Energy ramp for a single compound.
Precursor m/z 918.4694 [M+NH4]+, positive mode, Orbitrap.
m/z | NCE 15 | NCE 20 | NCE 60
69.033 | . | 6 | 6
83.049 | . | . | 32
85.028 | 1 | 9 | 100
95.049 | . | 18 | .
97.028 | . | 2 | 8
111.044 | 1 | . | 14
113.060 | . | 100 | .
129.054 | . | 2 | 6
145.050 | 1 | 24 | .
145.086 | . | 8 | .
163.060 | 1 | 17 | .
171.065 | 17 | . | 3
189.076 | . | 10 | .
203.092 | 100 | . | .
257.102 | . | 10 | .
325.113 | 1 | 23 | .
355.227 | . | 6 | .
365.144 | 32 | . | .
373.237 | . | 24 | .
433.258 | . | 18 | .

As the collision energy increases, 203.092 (C9H15O5+) gives way to 85.028 (C4H5O2+) as the dominant ion.
FRAGMENTS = 433.258 C25H37O6+; 373.237 C23H33O4+; 365.144 C15H25O10+; 325.113 C12H21O10+; 203.092 C9H15O5+; 189.076 C8H13O5+; 171.065 C8H11O4+; 163.060 C6H11O5+
FORMULA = C44H68O19
NP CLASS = Terpenoids > Steroids
SMILES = COC1CC(OC2CCC3(C)C(CCC4C3CCC3(C)C(C5=CC(=O)OC5)C(OC(C)=O)CC43O)C2)OC(C)C1OC1OC(COC2OC(CO)C(O)C(O)C2O)C(O)C(O)C1O
NAME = challenge-055
MAIN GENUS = Nerium
